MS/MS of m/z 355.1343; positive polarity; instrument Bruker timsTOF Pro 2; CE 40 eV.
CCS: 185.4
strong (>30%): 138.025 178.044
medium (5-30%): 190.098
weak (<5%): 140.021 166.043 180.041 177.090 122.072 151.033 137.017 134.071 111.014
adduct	[M+H]+
neutral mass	354.1263
candidate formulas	C11H23ClF4N4S (+0.6 ppm), C17H24ClN2O2P (+1.8 ppm), C17H18N6OS (+2.1 ppm); 87 CHNOPSFCl formulas within 10 ppm
formula	C17H18N6OS
precursor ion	C17H19N6OS+
fragments	190.098 C10H12N3O+, 178.044 C8H8N3S+, 166.043 C7H8N3S+
smiles	Cn1cc(-c2csc(CNc3ccc(N4CCCC4=O)cn3)n2)cn1
